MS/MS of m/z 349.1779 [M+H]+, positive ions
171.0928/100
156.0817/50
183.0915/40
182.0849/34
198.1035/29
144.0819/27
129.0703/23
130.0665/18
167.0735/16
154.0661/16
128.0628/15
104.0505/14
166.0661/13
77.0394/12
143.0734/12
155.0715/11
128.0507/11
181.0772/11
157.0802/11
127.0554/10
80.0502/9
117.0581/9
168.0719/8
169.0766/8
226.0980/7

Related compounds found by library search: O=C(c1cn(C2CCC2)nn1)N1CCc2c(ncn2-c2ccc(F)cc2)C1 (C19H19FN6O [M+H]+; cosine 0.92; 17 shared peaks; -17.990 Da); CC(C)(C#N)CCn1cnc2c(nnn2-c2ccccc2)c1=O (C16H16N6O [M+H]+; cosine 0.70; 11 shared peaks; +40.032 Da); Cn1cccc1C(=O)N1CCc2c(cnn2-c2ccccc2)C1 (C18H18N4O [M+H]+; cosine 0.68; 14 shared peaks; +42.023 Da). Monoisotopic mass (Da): 348.1699. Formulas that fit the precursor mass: C19H20N6O (+2.2 ppm), C18H25ClN4O (-3.1 ppm), C21H26F2S (-4.9 ppm), C16H24N6OS (-7.5 ppm), C11H27ClF2N6S (+9.1 ppm); 54 CHNOPSFCl formulas within 10 ppm. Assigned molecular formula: C19H20N6O. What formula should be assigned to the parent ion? C19H21N6O+. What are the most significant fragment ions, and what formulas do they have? 183.0915 C12H11N2+; 171.0928 C11H11N2+; 156.0817 C11H10N+. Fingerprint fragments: 77.0394 = phenyl. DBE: 13. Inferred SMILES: O=C(c1cn(C2CCC2)nn1)N1CCc2c(ncn2-c2ccccc2)C1. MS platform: Bruker timsTOF Pro 2. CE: 60 eV. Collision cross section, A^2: 193.1.
